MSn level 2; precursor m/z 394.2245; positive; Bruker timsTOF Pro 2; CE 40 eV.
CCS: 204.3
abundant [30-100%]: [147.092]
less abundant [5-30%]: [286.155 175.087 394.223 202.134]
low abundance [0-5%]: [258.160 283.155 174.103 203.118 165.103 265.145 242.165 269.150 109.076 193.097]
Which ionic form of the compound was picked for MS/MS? [M+H]+
Anyone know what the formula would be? C22H27N5O2
DBE: 12
Functional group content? amide, aniline nitrogen, pyridine, piperidine, pyrrolidine
Propose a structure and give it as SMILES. Cc1ccc(NC(=O)C2CCCN(C(=O)c3cc(N4CCCC4)ccn3)C2)nc1
Compound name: N-(5-methylpyridin-2-yl)-1-[4-(pyrrolidin-1-yl)pyridine-2-carbonyl]piperidine-3-carboxamide
